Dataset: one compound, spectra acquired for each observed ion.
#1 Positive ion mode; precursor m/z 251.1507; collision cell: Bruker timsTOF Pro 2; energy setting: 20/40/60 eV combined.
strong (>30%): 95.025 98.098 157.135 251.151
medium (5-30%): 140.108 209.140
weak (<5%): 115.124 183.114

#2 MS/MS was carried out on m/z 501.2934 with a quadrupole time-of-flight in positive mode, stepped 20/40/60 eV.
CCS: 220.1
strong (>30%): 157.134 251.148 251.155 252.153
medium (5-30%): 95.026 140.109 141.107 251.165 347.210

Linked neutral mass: 250.1434 from 251.1507 as [M+H]+; 250.1431 from 501.2934 as [2M+H]+
- Composition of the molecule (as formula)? C12H18N4O2
- Which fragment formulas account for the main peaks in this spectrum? from the [M+H]+ precursor, 209.140 C10H17N4O+, 157.135 C8H17N2O+, 140.108 C8H14NO+, 98.098 C6H12N+, 95.025 C4H3N2O+
- Inferred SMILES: CC(=O)N1CCC(CNC(=O)c2cn[nH]c2)CC1
